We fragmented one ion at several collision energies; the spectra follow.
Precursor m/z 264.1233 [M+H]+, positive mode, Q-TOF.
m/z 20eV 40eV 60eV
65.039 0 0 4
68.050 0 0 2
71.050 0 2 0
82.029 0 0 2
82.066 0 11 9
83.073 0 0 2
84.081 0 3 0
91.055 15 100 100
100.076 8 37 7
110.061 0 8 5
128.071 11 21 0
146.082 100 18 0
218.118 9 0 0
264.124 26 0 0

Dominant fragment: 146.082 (C6H12NO3+) at low energy, 91.055 (C7H7+) at high energy.
What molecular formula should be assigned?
C14H17NO4
SMILES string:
O=C(Cc1ccccc1)N1CCCC(O)(C(=O)O)C1
